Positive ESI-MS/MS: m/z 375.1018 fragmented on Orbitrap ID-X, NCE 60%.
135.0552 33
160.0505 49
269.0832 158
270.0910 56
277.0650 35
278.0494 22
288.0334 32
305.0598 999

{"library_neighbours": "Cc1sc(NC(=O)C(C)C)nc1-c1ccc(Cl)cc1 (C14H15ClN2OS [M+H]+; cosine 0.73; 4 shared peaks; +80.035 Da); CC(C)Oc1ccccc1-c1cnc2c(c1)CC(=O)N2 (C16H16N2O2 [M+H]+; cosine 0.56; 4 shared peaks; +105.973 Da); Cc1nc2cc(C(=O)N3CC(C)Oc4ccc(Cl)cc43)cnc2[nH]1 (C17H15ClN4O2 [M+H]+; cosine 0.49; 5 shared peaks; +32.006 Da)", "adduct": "[M+H]+", "neutral_mass": "374.0946", "candidate_formulas": "C18H16ClFN4O2 (-0.2 ppm), C13H21F2O8P (+0.8 ppm), C9H18F4N2O9 (-0.9 ppm), C17H24FO2PS2 (+1.6 ppm); 71 CHNOPSFCl formulas within 5 ppm", "formula": "C18H16ClFN4O2", "fragments": "305.0598 C14H11ClFN4O+, 288.0334 C14H8ClFN3O+, 277.0650 C13H11ClFN4+, 269.0832 C14H10FN4O+, 160.0505 C8H6N3O+", "rdbe": "12", "smiles": "Nc1cc2c(Nc3ccc(F)c(Cl)c3)ncnc2cc1OC1CCOC1"}
